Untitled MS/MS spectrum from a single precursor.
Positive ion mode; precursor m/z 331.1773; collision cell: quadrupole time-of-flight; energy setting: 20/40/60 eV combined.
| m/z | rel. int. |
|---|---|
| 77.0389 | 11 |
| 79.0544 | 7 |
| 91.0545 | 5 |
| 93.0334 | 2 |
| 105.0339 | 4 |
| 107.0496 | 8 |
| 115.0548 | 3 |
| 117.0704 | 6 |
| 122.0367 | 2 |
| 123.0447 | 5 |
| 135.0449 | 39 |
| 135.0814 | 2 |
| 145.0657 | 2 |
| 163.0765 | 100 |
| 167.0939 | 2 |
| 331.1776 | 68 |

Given [M+H]+, one obtains M = 331.1773 - 1.0073 = 330.1700 Da.
Candidates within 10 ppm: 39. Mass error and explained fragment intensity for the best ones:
C10H22N10OS +0.4 ppm, 100%
C17H22N4O3 +2.5 ppm, 100%
C11H23N8O2P +5.6 ppm, 100%
C10H19FN10O2 +7.2 ppm, 100%
Coverage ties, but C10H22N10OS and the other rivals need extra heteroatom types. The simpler C17H22N4O3 is right (+2.5 ppm; RDBE 9).
Explaining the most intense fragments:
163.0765 C10H11O2+, loss of C7H12N4O
135.0449 C8H7O2+, loss of C9H16N4O
107.0496 C7H7O+, loss of C10H16N4O2
79.0544 C6H7+, loss of C11H16N4O3
77.0389 C6H5+, loss of C11H18N4O3; phenyl
Cleavage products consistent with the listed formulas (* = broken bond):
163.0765 *Cc1cccc2c1OCCCO2
These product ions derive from COC1CN(Cc2cccc3c2OCCCO3)CC1c1c[nH]nn1, molecular formula C17H22N4O3.
